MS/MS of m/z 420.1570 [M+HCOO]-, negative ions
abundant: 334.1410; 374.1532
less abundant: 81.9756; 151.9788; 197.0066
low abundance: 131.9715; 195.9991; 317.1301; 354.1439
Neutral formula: C17H24F3N3OS. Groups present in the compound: urea; thiazole; trifluoromethyl. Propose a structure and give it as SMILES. CN(Cc1nc(C(F)(F)F)cs1)C(=O)NC1CCCC12CCCCC2. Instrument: Bruker timsTOF Pro 2. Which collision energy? stepped 20/40/60 eV. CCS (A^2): 197.5.
